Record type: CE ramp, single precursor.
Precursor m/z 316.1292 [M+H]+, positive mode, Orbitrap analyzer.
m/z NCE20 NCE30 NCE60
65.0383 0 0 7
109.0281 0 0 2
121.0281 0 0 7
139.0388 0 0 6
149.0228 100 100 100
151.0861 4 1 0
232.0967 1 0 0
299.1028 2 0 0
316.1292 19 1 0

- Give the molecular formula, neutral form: C16H17N3O4
- In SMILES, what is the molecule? Nc1cc(C2CCN(C(=O)c3ccc4c(c3)OCO4)CC2)no1
- What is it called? 3-[1-(2H-1,3-BENZODIOXOLE-5-CARBONYL)PIPERIDIN-4-YL]-1,2-OXAZOL-5-AMINE
